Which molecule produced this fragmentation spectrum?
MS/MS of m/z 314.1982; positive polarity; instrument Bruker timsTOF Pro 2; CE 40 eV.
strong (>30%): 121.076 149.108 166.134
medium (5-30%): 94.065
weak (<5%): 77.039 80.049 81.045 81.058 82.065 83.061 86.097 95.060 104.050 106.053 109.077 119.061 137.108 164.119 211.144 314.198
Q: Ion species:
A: [M+H]+
Q: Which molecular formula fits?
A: C17H23N5O
Q: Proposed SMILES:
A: O=C(C1CCc2[nH]ncc2C1)N1CCC(Cc2ncc[nH]2)CC1
